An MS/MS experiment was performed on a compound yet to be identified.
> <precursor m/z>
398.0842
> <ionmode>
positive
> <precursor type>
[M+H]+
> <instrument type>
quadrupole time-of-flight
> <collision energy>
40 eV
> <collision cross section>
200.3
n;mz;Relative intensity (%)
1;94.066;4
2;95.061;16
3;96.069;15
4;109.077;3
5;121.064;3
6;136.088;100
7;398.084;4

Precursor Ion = C19H17ClN5OS+
Formula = C19H16ClN5OS
Rdbe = 14
Groups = benzene ring; thiophene; pyrimidine; aryl chloride
Name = 6-(4-chlorophenyl)-3-[(3-cyclopropyl-1-methyl-1H-1,2,4-triazol-5-yl)methyl]-3H,4H-thieno[3,2-d]pyrimidin-4-one
Smiles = Cn1nc(C2CC2)nc1Cn1cnc2cc(-c3ccc(Cl)cc3)sc2c1=O
